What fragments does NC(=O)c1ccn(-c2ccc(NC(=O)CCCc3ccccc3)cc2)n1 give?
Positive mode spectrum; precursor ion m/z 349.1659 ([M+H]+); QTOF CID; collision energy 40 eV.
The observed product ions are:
91.0556/27 <C7H7+>, 117.0711/3 <C9H9+>, 129.0709/16 <C10H9+>, 131.0612/9, 141.0455/7 <C9H5N2+>, 147.0811/18 <C10H11O+>, 157.0648/6, 158.0725/33 <C9H8N3+>, 173.0609/7, 186.0669/15 <C10H8N3O+>, 187.0510/5, 332.1400/100 <C20H18N3O2+>
Ion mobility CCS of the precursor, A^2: 196.4
